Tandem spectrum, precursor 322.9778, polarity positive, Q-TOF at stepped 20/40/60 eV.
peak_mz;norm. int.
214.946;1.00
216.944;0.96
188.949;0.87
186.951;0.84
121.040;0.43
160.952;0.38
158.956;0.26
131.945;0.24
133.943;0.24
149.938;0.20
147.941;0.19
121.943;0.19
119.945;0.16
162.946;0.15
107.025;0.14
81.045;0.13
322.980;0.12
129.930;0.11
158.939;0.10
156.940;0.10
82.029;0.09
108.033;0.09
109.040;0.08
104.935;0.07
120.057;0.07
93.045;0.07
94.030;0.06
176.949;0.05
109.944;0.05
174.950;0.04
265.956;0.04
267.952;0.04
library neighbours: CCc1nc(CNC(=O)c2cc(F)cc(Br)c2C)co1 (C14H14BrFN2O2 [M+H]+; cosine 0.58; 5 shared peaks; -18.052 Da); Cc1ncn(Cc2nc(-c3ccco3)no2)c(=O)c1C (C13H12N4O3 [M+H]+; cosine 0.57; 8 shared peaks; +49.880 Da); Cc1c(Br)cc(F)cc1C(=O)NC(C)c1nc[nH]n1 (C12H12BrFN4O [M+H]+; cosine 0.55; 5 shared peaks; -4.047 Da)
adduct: [M+H]+
formula: C11H7BrN4O3
smiles: O=c1c(Br)cncn1Cc1nc(-c2ccco2)no1
